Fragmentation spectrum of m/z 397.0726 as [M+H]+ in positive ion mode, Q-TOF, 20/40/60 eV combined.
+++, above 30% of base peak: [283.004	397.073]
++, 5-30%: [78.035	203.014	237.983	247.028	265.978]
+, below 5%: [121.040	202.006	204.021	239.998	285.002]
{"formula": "C18H18Cl2N2O4", "name": "4-{[6-(2,3-dichlorophenoxy)pyridin-3-yl]formamido}-4-methylpentanoic acid", "smiles": "CC(C)(CCC(=O)O)NC(=O)c1ccc(Oc2cccc(Cl)c2Cl)nc1"}
